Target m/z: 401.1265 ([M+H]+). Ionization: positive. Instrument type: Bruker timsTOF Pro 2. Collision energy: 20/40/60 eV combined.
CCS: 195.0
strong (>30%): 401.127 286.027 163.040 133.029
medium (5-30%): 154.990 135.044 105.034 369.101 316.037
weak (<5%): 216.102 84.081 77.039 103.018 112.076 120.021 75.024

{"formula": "C21H21ClN2O4", "name": "methyl 3-{[3-chloro-4-(piperidine-1-carbonyl)phenyl]carbamoyl}benzoate", "smiles": "COC(=O)c1cccc(C(=O)Nc2ccc(C(=O)N3CCCCC3)c(Cl)c2)c1"}
